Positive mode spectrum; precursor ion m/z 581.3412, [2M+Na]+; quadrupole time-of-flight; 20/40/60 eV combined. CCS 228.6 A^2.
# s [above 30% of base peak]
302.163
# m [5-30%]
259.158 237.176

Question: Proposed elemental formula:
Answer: C15H22FN3O
Question: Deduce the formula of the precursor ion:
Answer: C30H44F2N6NaO2+
Question: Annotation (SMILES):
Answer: CC(CN1CCCN(C(N)=O)CC1)c1ccc(F)cc1
